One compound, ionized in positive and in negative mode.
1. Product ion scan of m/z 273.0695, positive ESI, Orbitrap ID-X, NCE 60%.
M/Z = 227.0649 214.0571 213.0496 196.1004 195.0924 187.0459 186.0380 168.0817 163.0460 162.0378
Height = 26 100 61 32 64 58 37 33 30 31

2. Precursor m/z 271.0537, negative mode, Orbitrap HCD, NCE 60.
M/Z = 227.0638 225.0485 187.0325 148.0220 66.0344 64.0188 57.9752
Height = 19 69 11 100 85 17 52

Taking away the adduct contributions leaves 272.0622 from 273.0695 as [M+H]+; 272.0610 from 271.0537 as [M-H]-.
1. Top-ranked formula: C14H12N2O2S
2. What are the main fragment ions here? from the [M-H]- precursor, 227.0638 C13H11N2S-, 225.0485 C13H9N2S-, 148.0220 C8H6NS-, 66.0344 C4H4N-, 64.0188 C4H2N-
3. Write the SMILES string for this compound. Cc1cc(C)c2c(-n3cccc3)c(C(=O)O)sc2n1
4. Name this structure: 4,6-dimethyl-3-(1H-pyrrol-1-yl)thieno[2,3-b]pyridine-2-carboxylic acid
